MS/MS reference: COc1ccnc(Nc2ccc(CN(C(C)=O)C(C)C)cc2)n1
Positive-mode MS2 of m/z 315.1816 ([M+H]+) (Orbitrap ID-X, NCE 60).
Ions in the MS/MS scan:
72.081 109 C4H10N+
81.045 23 C4H5N2+
82.029 44 C4H4NO+
106.065 87 C7H8N+
109.040 843 C5H5N2O+
115.054 30
127.051 20
145.076 999 C9H9N2+
158.060 231
182.072 131 C11H8N3+
198.066 36 C11H8N3O+
199.074 51
214.098 781 C12H12N3O+
